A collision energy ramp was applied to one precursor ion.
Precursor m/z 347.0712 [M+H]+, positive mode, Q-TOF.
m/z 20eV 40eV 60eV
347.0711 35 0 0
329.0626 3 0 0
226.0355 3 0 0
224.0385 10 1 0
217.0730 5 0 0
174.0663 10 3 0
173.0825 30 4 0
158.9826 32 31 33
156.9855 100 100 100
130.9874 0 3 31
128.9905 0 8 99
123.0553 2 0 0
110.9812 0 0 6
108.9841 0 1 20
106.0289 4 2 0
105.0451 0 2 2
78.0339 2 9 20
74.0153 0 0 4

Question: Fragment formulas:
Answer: 174.0663 C9H8N3O+; 173.0825 C9H9N4+; 156.9855 C7H3ClFO+; 128.9905 C6H3ClF+; 108.9841 C6H2Cl+; 78.0339 C5H4N+
Question: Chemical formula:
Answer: C16H12ClFN4O2
Question: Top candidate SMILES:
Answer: O=C(NCCc1noc(-c2ccccn2)n1)c1ccc(Cl)cc1F
Question: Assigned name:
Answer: 4-chloro-2-fluoro-N-{2-[5-(pyridin-2-yl)-1,2,4-oxadiazol-3-yl]ethyl}benzamide
